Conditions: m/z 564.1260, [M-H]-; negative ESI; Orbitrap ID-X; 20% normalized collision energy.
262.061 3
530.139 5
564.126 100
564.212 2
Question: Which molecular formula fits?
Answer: C29H23N7O2S2
Question: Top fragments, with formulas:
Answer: 262.061 C15H8N3O2-
Question: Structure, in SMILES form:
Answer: O=C(c1ccccc1)c1ccc2nc(NC(=O)c3csc(C4CCN(c5ncnc6ccsc56)CC4)n3)[nH]c2c1
